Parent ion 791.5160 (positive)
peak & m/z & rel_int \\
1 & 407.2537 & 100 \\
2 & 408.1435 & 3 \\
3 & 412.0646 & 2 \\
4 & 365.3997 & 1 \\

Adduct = [2M+Na]+
Formula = C21H32N6O
Instrument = Bruker timsTOF Pro 2
Collision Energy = 60 eV
Ccs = 271.3
